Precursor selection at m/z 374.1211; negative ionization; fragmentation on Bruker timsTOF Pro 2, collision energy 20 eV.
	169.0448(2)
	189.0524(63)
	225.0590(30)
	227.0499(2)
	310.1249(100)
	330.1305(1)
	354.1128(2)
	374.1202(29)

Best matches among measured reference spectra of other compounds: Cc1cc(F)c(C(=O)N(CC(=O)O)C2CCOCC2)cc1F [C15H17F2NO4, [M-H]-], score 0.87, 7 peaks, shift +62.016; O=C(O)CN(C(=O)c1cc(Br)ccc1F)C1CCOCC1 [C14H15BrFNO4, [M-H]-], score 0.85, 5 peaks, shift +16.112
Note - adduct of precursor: [M-H]-
Uncharged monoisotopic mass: 375.1282
What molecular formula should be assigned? C20H19F2NO4
Determine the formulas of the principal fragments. 310.1249 C19H17FNO2-, 189.0524 C12H7F2-
Which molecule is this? 2-(1-{3,4'-difluoro-[1,1'-biphenyl]-4-yl}-N-(oxan-4-yl)formamido)acetic acid
Elucidated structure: O=C(c1ccc(-c2ccc(F)cc2)cc1F)N(CC(=O)O)C1CCOCC1
